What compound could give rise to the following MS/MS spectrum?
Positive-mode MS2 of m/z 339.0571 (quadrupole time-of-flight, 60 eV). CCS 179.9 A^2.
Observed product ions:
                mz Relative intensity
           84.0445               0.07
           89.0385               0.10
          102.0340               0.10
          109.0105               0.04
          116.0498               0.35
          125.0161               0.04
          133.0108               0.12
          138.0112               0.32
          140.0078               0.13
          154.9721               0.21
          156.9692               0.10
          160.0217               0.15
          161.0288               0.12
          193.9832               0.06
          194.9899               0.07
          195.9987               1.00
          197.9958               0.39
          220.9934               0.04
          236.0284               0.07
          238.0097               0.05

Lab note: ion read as [M+H]+, so M = 339.0571 - 1.0073 = 338.0498 Da.
Elemental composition C15H15ClN2O3S (+1.9 ppm, RDBE 9), picked from 124 formulas within 10 ppm.
Fragment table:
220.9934 C10H6ClN2S+, loss of C5H10O3
195.9987 C9H7ClNS+, loss of C6H9NO3
193.9832 C9H5ClNS+, loss of C6H11NO3
160.0217 C9H6NS+, loss of C6H10ClNO3
84.0445 C4H6NO+, loss of C11H10ClNO2S
Substructures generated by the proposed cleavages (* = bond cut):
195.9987 *c1cnc(-c2ccccc2Cl)s1
193.9832 *c1cnc(-c2ccccc2Cl)s1
160.0217 *c1cnc(-c2ccccc2*)s1
The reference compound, COC(=O)C(C)(C)NC(=O)c1cnc(-c2ccccc2Cl)s1, has the formula C15H15ClN2O3S.
